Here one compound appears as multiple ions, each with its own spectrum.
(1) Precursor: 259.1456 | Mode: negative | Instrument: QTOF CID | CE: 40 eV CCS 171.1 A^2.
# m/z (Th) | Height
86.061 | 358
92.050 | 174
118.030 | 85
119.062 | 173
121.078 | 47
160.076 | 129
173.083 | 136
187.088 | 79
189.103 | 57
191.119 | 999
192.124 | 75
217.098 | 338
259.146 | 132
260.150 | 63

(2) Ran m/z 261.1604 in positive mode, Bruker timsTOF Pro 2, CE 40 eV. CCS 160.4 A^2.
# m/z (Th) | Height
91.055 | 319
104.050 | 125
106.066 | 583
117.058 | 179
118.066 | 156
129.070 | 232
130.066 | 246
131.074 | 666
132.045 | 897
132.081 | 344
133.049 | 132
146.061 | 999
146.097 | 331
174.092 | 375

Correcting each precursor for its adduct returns 260.1529 from 259.1456 as [M-H]-; 260.1531 from 261.1604 as [M+H]+.
Formula	C15H20N2O2
Fragments	from the [M+H]+ precursor, 174.092 C11H12NO+; 146.061 C9H8NO+; 132.045 C8H6NO+; 131.074 C9H9N+; 106.066 C7H8N+
Smiles	C1(C(=O)Nc2cccc(CNC(=O)C(C)C)c2)CC1
